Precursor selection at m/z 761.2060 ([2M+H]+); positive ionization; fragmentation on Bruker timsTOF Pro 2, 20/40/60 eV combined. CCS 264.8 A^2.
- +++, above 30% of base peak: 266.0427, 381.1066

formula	C18H15F3N2O4
fragments	266.0427 C13H7F3NO2+
smiles	O=C(O)C1CCCN1C(=O)c1ccc(Oc2ccc(C(F)(F)F)cn2)cc1
name	(2R)-1-(4-{[5-(trifluoromethyl)pyridin-2-yl]oxy}benzoyl)pyrrolidine-2-carboxylic acid
